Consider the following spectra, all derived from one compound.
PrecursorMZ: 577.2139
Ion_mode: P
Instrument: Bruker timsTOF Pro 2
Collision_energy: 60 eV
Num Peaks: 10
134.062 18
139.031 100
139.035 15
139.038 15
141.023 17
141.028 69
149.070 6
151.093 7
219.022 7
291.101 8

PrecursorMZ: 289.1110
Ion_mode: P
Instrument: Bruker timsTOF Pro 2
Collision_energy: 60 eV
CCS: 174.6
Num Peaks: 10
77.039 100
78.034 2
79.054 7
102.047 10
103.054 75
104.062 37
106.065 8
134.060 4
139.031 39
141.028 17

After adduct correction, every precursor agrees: 288.1033 from 577.2139 as [2M+H]+, 288.1037 from 289.1110 as [M+H]+.
Question: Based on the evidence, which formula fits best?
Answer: C16H17ClN2O
Question: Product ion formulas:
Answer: from the [M+H]+ precursor, 139.031 C8H8Cl+; 104.062 C8H8+; 103.054 C8H7+; 102.047 C8H6+; 77.039 C6H5+
Question: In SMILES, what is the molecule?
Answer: Cc1ccc(CNCc2cccc(C(N)=O)c2)cc1Cl
